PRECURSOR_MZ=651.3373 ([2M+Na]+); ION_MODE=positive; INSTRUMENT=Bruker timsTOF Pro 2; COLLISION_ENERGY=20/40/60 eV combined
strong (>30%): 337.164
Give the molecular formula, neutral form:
C17H22N4O2
